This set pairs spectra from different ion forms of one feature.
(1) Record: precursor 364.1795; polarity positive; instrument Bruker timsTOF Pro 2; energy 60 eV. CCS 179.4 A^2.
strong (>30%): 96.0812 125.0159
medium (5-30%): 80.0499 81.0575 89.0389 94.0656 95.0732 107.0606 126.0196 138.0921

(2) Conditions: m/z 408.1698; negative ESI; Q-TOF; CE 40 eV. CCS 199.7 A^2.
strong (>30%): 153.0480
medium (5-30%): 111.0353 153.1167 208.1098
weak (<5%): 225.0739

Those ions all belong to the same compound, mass 363.1722 from 364.1795 as [M+H]+, 363.1716 from 408.1698 as [M+HCOO]-.
State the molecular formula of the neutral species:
C19H26ClN3O2
Product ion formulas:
from the [M+HCOO]- precursor, 208.1098 C10H14N3O2-, 153.0480 C9H10Cl-
Structure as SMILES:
Cc1noc(C)c1CC(C)NC(=O)NCC(C)(C)c1cccc(Cl)c1
